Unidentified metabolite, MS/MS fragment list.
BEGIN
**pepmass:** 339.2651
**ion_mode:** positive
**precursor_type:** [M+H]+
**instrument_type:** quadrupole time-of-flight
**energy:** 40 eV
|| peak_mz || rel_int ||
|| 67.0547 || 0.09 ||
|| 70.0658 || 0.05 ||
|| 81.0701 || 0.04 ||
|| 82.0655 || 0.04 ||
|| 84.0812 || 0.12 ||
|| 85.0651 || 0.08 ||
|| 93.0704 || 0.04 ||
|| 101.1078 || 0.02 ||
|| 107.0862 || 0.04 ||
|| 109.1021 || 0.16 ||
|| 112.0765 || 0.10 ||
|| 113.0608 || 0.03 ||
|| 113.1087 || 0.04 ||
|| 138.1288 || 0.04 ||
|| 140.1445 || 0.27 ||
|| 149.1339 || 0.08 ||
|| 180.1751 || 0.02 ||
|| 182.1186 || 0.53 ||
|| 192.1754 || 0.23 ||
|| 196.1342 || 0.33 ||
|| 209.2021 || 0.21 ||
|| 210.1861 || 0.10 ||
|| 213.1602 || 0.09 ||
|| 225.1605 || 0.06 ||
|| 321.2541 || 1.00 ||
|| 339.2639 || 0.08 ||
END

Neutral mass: 338.2569. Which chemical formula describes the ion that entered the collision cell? C19H35N2O3+. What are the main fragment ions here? 321.2541 C19H33N2O2+, 196.1342 C11H18NO2+, 192.1754 C13H22N+, 182.1186 C10H16NO2+, 140.1445 C9H18N+. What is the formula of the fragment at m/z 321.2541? C19H33N2O2+. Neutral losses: H2O (water) to 321.2541. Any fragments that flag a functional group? 84.0812 = tetrahydropyridinium (piperidine type). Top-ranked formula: C19H34N2O3. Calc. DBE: 4. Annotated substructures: amide; alcohol; tertiary amine; piperidine. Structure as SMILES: CC1CCC(O)(CN2CCC(NC(=O)C3CCOCC3)CC2)CC1.
